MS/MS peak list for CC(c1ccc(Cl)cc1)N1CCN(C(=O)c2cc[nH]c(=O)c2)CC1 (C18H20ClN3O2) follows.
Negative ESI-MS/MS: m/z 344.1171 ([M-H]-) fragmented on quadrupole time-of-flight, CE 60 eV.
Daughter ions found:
(93.022,12%)
(94.030,23%)
(106.030,10%)
(107.038,29%)
(149.035,94%)
(161.035,35%)
(162.043,26%)
(204.078,100%)
Ion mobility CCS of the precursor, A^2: 196.7
